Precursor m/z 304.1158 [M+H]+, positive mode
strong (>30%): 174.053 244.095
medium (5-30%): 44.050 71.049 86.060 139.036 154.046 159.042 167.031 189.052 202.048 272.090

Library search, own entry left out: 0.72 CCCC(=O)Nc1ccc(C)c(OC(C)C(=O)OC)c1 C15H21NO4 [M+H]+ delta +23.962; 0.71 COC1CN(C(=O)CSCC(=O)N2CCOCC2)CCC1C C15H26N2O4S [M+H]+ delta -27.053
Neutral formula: C14H16F3NO3
Molecular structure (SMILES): COC(C(=O)NC1CC(O)C1)c1ccccc1C(F)(F)F
Which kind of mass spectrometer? Orbitrap ID-X
Which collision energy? NCE 30%
